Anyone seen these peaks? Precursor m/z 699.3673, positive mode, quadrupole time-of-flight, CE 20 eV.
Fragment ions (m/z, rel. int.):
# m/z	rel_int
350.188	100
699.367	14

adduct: [2M+H]+
formula: C21H23N3O2
fragments: 350.188 C21H24N3O2+
